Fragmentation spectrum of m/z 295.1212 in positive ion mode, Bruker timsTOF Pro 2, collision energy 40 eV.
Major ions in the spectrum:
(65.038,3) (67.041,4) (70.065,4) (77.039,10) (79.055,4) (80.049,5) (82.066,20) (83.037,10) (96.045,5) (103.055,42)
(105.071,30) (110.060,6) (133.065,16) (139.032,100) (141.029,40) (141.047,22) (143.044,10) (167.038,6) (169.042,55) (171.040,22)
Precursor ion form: [M+H]+. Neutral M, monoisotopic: 294.1135. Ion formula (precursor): C15H20ClN2O2+. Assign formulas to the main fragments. 169.042 C9H10ClO+, 139.032 C8H8Cl+, 103.055 C8H7+. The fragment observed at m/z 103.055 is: C8H7+. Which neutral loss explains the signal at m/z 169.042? C6H10N2O. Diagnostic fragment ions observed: 77.039 = phenyl. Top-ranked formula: C15H19ClN2O2. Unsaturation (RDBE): 7. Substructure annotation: amide, secondary amine, benzene ring, piperidine, pyrrolidine, aryl chloride. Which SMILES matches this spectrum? Cc1cc(OCC(=O)NC2C3CNCC32)cc(C)c1Cl.
